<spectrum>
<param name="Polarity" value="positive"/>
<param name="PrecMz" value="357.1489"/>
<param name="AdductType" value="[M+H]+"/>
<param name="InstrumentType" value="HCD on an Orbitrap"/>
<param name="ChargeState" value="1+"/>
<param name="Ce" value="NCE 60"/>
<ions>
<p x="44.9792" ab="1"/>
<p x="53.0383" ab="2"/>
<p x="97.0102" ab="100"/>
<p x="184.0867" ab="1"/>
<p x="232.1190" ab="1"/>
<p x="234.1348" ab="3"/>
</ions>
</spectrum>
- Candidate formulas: C15H22FN4O3P (+0.8 ppm), C17H20N6OS (-0.9 ppm), C11H22ClF5N4O (+3.9 ppm); 42 CHNOPSFCl formulas within 5 ppm
- Formula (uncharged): C17H20N6OS
- Groups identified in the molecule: amide, piperidine, thiophene, pyrazole, pyrimidine
- Resolved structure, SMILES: Cn1ncc2c(N3CCCCC3)nc(C(=O)NCc3cccs3)nc21
